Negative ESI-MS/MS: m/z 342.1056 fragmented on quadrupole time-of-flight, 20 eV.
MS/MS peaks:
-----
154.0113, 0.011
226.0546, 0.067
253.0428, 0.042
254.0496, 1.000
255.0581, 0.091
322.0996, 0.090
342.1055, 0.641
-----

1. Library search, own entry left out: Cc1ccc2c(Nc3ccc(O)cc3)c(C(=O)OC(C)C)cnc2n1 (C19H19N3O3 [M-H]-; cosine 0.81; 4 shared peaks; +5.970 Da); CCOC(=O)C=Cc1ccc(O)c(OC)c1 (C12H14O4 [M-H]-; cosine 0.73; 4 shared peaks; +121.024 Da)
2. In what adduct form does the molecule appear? [M-H]-
3. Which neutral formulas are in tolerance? C18H15F2N3O2 (-1.0 ppm), C16H23ClNO3P (+7.2 ppm), C13H21ClF3N3S (+9.3 ppm); 71 CHNOPSFCl formulas within 10 ppm
4. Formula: C18H15F2N3O2
5. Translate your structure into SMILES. c1(NC(=O)c2ccccc2-c2nc(C(C)C)no2)ccc(F)cc1F
